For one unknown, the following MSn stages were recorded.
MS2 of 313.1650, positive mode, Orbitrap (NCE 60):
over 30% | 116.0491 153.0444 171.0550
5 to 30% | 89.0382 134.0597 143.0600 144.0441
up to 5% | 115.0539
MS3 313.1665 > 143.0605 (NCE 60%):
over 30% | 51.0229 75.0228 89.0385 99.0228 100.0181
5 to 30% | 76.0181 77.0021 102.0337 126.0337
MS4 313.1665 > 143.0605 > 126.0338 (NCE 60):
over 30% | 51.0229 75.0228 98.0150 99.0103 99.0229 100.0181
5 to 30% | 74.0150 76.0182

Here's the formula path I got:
C17H21N4O2+ -(C8H14N2O2)-> C9H7N2+ -(H3N)-> C9H4N+
Q: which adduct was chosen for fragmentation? [M+H]+. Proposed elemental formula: C17H20N4O2. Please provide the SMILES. CC(=O)N1CCC(NC(=O)c2ccccc2-c2cn[nH]c2)CC1.
